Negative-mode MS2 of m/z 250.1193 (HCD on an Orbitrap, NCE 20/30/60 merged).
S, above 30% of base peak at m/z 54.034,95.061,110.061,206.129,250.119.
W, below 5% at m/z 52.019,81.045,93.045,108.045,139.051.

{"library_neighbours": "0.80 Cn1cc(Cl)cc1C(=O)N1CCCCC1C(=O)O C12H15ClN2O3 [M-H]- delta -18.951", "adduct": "[M-H]-", "neutral_mass": "251.1270", "candidate_formulas": "C10H19F2N3S (-0.8 ppm), C12H17N3O3 (-1.7 ppm), C7H18ClN7O (+1.8 ppm)", "formula": "C12H17N3O3", "fragments": "110.061 C6H8NO-, 95.061 C5H7N2-, 54.034 C3H4N-", "smiles": "Cc1cc(C(=O)N2CCCCC2C(=O)O)n(C)n1"}
